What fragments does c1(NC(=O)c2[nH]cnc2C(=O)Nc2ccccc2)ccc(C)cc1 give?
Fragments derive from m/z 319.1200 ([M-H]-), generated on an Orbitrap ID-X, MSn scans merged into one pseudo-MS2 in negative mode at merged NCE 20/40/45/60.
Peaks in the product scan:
STRONG, over 30%: 67.0299 [C3H3N2-]; 200.0828 [C11H10N3O-]; 319.1199 [C18H15N4O2-]. MEDIUM, 5 to 30%: 41.9982 [CNO-]; 92.0506 [C6H6N-]; 106.0663 [C7H8N-]; 141.0457; 143.0612; 155.0614; 186.0669 [C10H8N3O-]; 212.0463 [C11H6N3O2-]; 226.0621 [C12H8N3O2-]. WEAK, up to 5%: 64.0067 [C3N2-].
